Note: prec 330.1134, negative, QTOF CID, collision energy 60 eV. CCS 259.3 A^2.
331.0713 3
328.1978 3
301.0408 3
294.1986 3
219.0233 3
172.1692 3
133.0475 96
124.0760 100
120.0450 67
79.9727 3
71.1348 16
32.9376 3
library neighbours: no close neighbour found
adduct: [M-H]-
candidate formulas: C12H27FNO2PS2 (+0.6 ppm), C8H16F3N7O4 (-2.7 ppm), C18H18FNO4 (-4.0 ppm), C10H19F2N3O7 (+4.7 ppm); 58 CHNOPSFCl formulas within 10 ppm
formula: C18H18FNO4
fragments: 133.0475 C9H6F-, 124.0760 C7H10NO-, 120.0450 C7H6NO-
smiles: Cc1oc(CN(C)C(=O)C2CC2c2ccc(F)cc2)cc1C(=O)O
name: 5-({1-[2-(4-fluorophenyl)cyclopropyl]-N-methylformamido}methyl)-2-methylfuran-3-carboxylic acid
